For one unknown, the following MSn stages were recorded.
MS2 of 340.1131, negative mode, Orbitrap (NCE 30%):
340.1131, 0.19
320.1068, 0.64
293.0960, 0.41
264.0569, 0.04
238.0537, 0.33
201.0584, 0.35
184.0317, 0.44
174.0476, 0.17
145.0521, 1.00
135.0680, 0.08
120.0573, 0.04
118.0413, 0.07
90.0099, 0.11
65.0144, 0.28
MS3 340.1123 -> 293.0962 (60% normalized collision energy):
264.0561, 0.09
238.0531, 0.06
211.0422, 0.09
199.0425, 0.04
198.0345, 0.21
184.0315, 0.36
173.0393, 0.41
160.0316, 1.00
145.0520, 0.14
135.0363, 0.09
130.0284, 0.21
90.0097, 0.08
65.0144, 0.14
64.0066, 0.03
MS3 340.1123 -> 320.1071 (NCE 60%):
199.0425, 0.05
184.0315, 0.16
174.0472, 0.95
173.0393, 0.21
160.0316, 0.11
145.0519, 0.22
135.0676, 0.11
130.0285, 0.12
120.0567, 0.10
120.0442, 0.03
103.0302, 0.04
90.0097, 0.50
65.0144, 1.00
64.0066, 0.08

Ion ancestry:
C16H12F2N7- -(CH2FN)-> C15H10FN6-
C16H12F2N7- -(FH)-> C16H11FN7-
adduct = [M-H]-
formula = C16H13F2N7
smiles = CCc1nn(-c2cc(Nc3c(F)cccc3F)ncn2)c(N)c1C#N
name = 5-amino-1-[6-(2,6-difluoroanilino)-4-pyrimidinyl]-3-ethyl-1H-pyrazole-4-carbonitrile
